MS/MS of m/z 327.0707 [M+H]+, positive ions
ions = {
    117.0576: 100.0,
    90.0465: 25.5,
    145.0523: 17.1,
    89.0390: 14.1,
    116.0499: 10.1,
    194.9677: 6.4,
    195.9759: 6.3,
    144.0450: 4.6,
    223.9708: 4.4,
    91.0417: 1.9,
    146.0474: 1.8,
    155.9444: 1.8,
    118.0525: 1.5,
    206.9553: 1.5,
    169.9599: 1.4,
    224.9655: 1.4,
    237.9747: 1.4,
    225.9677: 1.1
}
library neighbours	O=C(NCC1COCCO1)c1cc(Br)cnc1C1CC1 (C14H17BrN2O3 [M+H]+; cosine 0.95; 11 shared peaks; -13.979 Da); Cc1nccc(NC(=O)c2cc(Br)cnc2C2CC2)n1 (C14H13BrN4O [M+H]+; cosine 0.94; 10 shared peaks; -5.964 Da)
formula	C14H19BrN2O2
fragments	223.9708 C9H7BrNO+; 195.9759 C8H7BrN+; 194.9677 C8H6BrN+; 145.0523 C9H7NO+; 144.0450 C9H6NO+; 117.0576 C8H7N+; 116.0499 C8H6N+
smiles	CC(C)C(O)CNC(=O)c1cc(Br)cnc1C1CC1
instrument	Bruker timsTOF Pro 2
collision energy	60 eV
ccs	173.8
